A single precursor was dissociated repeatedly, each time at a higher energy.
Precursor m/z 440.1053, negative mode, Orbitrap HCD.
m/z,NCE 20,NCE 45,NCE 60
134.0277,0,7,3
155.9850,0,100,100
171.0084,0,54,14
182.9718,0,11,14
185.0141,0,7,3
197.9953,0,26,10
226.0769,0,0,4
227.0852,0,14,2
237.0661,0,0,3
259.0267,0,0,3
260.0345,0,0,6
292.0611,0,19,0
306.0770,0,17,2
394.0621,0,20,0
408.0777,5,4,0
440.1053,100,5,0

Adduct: [M-H]-
Fragments: 394.0621 C17H17ClN3O4S-, 227.0852 C10H15N2O2S-, 197.9953 C8H5ClNO3-
Formula: C19H24ClN3O5S
Smiles: O(C)c1cc(OC)c(NC(=O)c2[nH]c(C)c(S(=O)(=O)N3CCCC3)c2C)cc1Cl
Name: N-(5-CHLORO-2,4-DIMETHOXYPHENYL)-3,5-DIMETHYL-4-(PYRROLIDINE-1-SULFONYL)-1H-PYRROLE-2-CARBOXAMIDE
